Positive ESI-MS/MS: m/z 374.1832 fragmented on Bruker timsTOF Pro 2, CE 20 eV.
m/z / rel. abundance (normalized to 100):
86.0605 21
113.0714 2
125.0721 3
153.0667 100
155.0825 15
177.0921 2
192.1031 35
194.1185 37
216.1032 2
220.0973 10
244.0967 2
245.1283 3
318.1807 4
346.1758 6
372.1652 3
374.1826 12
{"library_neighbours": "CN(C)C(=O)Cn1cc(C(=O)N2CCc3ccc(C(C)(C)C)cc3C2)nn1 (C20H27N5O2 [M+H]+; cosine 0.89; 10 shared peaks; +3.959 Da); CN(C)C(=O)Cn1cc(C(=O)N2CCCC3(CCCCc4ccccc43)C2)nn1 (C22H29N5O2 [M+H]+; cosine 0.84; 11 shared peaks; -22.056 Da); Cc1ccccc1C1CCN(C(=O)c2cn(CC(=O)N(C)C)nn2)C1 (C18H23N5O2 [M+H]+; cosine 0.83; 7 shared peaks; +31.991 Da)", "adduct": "[M+H]+", "candidate_formulas": "C18H23N5O4 (+2.5 ppm), C13H24ClN9O2 (+4.8 ppm), C15H33ClFN3S2 (-7.8 ppm), C17H28ClF4NO (-9.7 ppm); 63 CHNOPSFCl formulas within 10 ppm", "formula": "C18H23N5O4", "precursor_ion": "C18H24N5O4+", "fragments": "220.0973 C12H14NO3+; 194.1185 C11H16NO2+; 192.1031 C11H14NO2+; 86.0605 C4H8NO+", "rdbe": "10", "smiles": "COc1cc2c(cc1OC)CN(C(=O)c1cn(CC(=O)N(C)C)nn1)CC2"}
